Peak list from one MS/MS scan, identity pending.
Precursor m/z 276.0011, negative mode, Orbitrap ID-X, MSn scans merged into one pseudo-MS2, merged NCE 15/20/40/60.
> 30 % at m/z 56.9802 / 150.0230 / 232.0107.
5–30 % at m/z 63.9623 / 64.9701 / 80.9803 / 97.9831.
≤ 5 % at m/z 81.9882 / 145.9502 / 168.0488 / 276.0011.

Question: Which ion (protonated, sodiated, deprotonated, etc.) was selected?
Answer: [M-H]-
Question: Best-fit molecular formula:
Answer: C9H11NO5S2
Question: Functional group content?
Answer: carboxylic acid, sulfonamide, morpholine, thiophene
Question: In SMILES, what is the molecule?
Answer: OC(=O)c1ccc(S(=O)(=O)N2CCOCC2)s1
